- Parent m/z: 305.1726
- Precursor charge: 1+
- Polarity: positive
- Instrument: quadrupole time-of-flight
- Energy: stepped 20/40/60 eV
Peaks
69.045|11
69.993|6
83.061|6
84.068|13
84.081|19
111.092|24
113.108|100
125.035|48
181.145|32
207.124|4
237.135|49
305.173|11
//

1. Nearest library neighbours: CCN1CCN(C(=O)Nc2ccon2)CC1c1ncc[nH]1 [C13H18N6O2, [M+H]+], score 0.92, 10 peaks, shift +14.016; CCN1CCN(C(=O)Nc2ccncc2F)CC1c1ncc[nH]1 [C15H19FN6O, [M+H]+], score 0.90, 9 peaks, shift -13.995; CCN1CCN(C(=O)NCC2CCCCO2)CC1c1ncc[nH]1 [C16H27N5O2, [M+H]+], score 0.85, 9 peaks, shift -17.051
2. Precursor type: [M+H]+
3. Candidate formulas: C9H23F3N6S (-1.2 ppm), C14H20N6O2 (+1.8 ppm), C9H21ClN10 (+4.6 ppm), C22H21F (+8.5 ppm); 23 CHNOPSFCl formulas within 10 ppm
4. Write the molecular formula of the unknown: C14H20N6O2
5. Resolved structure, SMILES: CCN1CCN(C(=O)Nc2cc(C)on2)CC1c1ncc[nH]1
6. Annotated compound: 4-ethyl-3-(1H-imidazol-2-yl)-N-(5-methyl-1,2-oxazol-3-yl)piperazine-1-carboxamide
